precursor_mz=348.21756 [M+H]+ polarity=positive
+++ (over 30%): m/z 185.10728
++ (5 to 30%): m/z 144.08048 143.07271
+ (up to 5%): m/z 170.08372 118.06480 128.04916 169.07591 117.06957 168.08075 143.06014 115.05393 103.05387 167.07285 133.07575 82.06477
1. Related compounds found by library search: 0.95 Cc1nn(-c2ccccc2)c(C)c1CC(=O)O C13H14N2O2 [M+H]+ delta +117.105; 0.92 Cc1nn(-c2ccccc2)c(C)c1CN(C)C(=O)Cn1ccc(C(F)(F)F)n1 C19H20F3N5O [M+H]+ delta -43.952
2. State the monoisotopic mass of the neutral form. 347.2110
3. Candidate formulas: C13H29N7O2S (-0.2 ppm), C13H26F5N5 (-1.6 ppm), C21H25N5 (-2.1 ppm), C18H34FNS2 (-4.0 ppm); 10 CHNOPSFCl formulas within 5 ppm
4. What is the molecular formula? C21H25N5
5. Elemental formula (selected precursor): C21H26N5+
6. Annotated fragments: 185.10728 C12H13N2+, 170.08372 C11H10N2+, 118.06480 C8H8N+
7. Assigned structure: Cc1nn(-c2ccccc2)c(C)c1CN1CCN(c2ccccn2)CC1
8. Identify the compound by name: 1-[(3,5-DIMETHYL-1-PHENYL-1H-PYRAZOL-4-YL)METHYL]-4-(PYRIDIN-2-YL)PIPERAZINE
9. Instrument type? Orbitrap ID-X
10. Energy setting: NCE 60%
